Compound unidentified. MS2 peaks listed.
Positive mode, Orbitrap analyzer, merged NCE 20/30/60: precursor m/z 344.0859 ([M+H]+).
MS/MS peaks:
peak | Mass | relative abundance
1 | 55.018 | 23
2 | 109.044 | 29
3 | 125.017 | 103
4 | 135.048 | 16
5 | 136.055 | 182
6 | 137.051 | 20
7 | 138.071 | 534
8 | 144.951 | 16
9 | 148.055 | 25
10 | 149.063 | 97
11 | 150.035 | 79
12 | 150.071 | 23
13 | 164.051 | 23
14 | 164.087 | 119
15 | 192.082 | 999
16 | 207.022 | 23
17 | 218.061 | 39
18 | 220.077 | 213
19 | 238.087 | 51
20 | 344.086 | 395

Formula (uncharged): C17H14FN3O2S. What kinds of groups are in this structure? lactam; benzene ring; thiophene; aryl fluoride. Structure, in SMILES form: Cc1ccc(N2CC(c3nc(-c4cccs4)no3)CC2=O)cc1F.
